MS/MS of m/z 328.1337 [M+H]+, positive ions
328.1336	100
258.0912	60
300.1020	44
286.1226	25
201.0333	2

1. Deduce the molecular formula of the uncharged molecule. C14H21N3O4S
2. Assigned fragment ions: 300.1020 C12H18N3O4S+; 286.1226 C12H20N3O3S+; 258.0912 C10H16N3O3S+
3. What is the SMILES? CCOc1ccncc1S(=O)(=O)N1CCCN(C(C)=O)CC1
4. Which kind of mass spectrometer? Bruker timsTOF Pro 2
5. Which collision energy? 20 eV
